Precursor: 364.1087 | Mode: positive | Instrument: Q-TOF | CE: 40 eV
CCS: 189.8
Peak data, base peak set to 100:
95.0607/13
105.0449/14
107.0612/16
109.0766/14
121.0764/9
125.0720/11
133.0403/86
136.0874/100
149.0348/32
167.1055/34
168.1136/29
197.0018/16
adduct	[M+H]+
formula	C15H17N5O4S
smiles	Cn1cc(C2CN(S(=O)(=O)c3ccc4[nH]c(=O)[nH]c4c3)CCO2)cn1
